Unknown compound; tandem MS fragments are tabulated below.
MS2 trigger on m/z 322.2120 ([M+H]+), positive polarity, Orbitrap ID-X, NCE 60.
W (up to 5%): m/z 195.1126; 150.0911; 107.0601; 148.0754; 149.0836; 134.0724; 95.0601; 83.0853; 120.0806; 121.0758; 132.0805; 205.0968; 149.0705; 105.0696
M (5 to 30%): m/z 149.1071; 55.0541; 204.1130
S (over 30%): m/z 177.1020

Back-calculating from [M+H]+, 322.2120 - 1.0073 yields a neutral mass of 321.2047 Da.
Within 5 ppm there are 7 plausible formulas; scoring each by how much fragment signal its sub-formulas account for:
C15H29F2N3S -0.9 ppm, 8%
C12H28ClN7O +1.1 ppm, 11%
C11H28N7O2P +1.6 ppm, 10%
C17H27N3O3 -1.6 ppm, 100%
C10H24FN9O2 +3.2 ppm, 15%
Most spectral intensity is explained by C17H27N3O3; it sits at -1.6 ppm with RDBE 6.
Sub-formulas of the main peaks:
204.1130 C11H14N3O+, loss of C6H14O2
177.1020 C10H13N2O+, loss of C7H15NO2
149.1071 C9H13N2+, loss of C8H15NO3
55.0541 C4H7+, loss of C13H21N3O3
Suggested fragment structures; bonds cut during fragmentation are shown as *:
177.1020 *Cn1nc2c(cc1=O)CCCCC2
55.0541 *C(C)CC
Best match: CCC(C)C(CO)NC(=O)Cn1nc2c(cc1=O)CCCCC2 [C17H27N3O3]
